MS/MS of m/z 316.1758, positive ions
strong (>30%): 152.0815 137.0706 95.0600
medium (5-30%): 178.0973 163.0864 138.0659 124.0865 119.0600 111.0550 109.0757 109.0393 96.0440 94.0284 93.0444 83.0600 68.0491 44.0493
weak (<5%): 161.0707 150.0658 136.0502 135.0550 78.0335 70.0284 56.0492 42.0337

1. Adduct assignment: [M+H]+
2. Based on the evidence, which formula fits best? C16H21N5O2
3. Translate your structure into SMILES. CCOc1cccc(N2CCN(c3nccc(OC)n3)CC2)n1
4. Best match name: 2-[4-(6-ethoxypyridin-2-yl)piperazin-1-yl]-4-methoxypyrimidine
5. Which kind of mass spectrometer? Orbitrap ID-X
6. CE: 60% (normalized)
